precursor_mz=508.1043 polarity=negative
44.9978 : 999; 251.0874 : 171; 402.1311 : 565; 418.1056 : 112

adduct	[M+HCOO]-
formula	C24H19BFNO5S
fragments	402.1311 C23H18BFNO4-
smiles	N1(Cc2ccc(F)cc2)C(=O)SC(=Cc2ccc(OCc3cccc(B(O)O)c3)cc2)C1=O
instrument	Orbitrap ID-X
collision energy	20% (normalized)
